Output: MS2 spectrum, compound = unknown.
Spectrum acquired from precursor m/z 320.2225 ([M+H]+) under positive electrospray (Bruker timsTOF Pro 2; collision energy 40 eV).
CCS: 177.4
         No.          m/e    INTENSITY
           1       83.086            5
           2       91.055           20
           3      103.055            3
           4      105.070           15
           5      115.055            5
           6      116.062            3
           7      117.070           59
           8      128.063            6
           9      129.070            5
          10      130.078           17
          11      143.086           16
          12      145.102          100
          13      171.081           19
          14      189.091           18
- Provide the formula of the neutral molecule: C19H29NO3
- What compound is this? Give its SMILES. COCC(CC(C)C)NCC1CCCc2ccc(C(=O)O)cc21
